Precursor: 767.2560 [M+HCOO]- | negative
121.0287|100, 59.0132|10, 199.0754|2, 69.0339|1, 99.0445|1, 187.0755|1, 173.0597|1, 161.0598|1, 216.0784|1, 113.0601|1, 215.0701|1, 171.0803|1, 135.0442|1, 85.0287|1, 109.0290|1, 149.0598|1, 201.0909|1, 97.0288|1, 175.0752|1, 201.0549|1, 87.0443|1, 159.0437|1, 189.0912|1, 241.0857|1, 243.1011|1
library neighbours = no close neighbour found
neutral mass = 722.2575
formula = C38H42O14
diagnostic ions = 59.0132 = acetate or sugar cross-ring ion
rdbe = 18
class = Organic acids and derivatives > Carboxylic acids and derivatives
np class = Terpenoids / Diterpenoids
name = Kansuinine B
smiles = C=C1C(OC(=O)c2ccccc2)C(O)C(=O)C(C)(C)C2OC2C(C)C(=O)C2(OC(C)=O)C(C1OC(=O)c1ccccc1)C(OC(C)=O)C(C)(O)C2O
reported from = Euphorbia kansui
instrument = Orbitrap ID-X
collision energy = NCE 60
